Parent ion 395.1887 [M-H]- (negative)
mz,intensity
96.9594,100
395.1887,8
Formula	C21H32O5S
Class	Steroids and steroid derivatives / Sulfated steroids
Np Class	Terpenoids > Steroids > Pregnane steroids
Smiles	CC(=O)C1CCC2C3CC=C4CC(OS(=O)(=O)O)CCC4(C)C3CCC12C
Name	pregnenolone sulfate
Instrument	Orbitrap ID-X
Collision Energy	45% (normalized)
